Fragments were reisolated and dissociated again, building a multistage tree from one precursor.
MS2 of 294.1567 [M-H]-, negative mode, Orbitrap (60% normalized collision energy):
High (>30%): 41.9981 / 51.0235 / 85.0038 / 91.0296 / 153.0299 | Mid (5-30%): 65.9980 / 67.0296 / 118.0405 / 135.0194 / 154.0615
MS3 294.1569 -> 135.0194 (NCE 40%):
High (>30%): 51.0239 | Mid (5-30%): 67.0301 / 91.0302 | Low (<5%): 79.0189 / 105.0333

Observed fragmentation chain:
C13H20N5O3- -(C7H17N3O)-> C6H3N2O2-
Which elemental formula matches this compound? C13H21N5O3
Deduced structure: CCCc1[nH]nc(C(=O)N2CC(CN)CC2C)c1[N+](=O)[O-]
